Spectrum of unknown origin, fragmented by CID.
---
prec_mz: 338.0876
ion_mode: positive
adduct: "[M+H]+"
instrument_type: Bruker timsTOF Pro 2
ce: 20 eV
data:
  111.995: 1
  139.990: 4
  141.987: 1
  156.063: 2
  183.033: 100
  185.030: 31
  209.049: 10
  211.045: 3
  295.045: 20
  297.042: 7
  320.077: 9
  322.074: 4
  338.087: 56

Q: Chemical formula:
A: C16H14ClF2N3O
Q: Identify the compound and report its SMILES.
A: O=C(c1cc(Cl)ccn1)N1CCN(c2cccc(F)c2F)CC1
